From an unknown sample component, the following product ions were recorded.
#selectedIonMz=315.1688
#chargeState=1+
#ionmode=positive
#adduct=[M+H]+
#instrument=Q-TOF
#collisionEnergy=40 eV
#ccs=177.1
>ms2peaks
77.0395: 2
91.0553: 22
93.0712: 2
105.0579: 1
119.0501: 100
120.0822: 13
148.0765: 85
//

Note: [M+H]+ assumed; M = 315.1688 - 1.0073 = 314.1615 Da.
Accurate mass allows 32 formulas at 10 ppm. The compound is C16H21F3N2O (+2.9 ppm, 6 rings plus double bonds).
Interpretation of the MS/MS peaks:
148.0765 C9H10NO+, loss of C7H12F3N
119.0501 C8H7O+, loss of C8H15F3N2
Rough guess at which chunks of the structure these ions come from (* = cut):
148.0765 *Cc1cccc(C(=O)NC)c1
119.0501 *Cc1cccc(C(*)=O)c1
Verdict: CNC(=O)c1cccc(CNC2CCCC(C(F)(F)F)C2)c1 (formula C16H21F3N2O).
